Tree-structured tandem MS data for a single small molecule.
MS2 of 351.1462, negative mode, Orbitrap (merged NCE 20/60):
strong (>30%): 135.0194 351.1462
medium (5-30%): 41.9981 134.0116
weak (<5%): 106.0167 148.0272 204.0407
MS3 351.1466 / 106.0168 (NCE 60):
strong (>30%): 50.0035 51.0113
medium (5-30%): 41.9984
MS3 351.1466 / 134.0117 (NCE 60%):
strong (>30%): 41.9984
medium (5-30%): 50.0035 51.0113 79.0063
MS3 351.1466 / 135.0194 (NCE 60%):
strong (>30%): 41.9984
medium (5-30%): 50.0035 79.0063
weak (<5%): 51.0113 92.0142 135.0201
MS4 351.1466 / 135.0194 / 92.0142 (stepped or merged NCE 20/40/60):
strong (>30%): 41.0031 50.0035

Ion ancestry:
C19H19N4O3-, minus C14H17N2O2 gives C5H2N2O-
C19H19N4O3-, minus C13H17N2O gives C6H2N2O2-
C19H19N4O3-, minus C13H16N2O gives C6H3N2O2-, minus CHNO gives C5H2NO-
{"adduct": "[M-H]-", "formula": "C19H20N4O3", "name": "5-[4-(2,3-dimethylphenyl)piperazine-1-carbonyl]-2H,3H-[1,3]oxazolo[4,5-b]pyridin-2-one", "smiles": "Cc1cccc(N2CCN(C(=O)c3ccc4oc(=O)[nH]c4n3)CC2)c1C"}
